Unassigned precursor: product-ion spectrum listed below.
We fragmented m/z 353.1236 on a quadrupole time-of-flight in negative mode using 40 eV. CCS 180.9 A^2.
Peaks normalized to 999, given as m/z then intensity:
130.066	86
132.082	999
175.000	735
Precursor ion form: [M-H]-. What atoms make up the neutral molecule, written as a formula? C16H17F3N4O2. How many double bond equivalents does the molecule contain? 9. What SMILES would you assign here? N1(C(=O)Nc2cn(C)nc2C(F)(F)F)CCOCC1c1ccccc1.
